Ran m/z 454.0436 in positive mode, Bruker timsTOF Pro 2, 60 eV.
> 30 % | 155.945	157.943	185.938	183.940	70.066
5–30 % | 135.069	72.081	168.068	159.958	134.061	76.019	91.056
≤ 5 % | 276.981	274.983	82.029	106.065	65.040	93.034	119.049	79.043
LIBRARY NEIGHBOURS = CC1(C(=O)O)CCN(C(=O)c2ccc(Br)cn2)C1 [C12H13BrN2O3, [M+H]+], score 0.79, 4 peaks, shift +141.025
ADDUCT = [M+H]+
FORMULA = C18H20BrN3O4S
PRECURSOR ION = C18H21BrN3O4S+
FRAGMENTS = 183.940 C6H3BrNO+, 155.945 C5H3BrN+, 135.069 C8H9NO+, 72.081 C4H10N+, 70.066 C4H8N+
GROUPS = amide; sulfonamide; benzene ring; pyridine; pyrrolidine; aryl bromide
SMILES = CCOc1ccc(NC(=O)c2cncc(Br)c2)cc1S(=O)(=O)N1CCCC1
